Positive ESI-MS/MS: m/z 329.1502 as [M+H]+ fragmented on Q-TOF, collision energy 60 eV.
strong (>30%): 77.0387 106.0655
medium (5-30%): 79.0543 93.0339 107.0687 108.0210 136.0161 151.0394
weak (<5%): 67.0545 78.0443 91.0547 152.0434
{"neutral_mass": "328.1423", "precursor_ion": "C18H21N2O4+", "fragments": "151.0394 C8H7O3+; 106.0655 C7H8N+; 77.0387 C6H5+", "diagnostic_ions": "77.0387 = phenyl", "formula": "C18H20N2O4", "smiles": "COc1cccc(C(=O)N(C)C)c1OCC(=O)Nc1ccccc1"}
